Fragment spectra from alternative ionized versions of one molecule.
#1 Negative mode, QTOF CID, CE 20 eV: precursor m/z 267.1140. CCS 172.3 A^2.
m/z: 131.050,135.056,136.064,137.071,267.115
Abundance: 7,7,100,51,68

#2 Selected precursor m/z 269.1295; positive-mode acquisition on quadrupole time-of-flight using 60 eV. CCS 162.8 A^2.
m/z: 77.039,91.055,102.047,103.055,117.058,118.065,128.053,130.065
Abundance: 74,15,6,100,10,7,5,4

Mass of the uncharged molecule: 268.1213 from 267.1140 as [M-H]-, 268.1222 from 269.1295 as [M+H]+.
1. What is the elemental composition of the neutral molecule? C16H16N2O2
2. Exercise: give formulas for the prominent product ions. from the [M+H]+ precursor, 118.065 C8H8N+; 117.058 C8H7N+; 103.055 C8H7+; 91.055 C7H7+; 77.039 C6H5+
3. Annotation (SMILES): O=C(Nc1noc2c1CCCC2)C1Cc2ccccc21
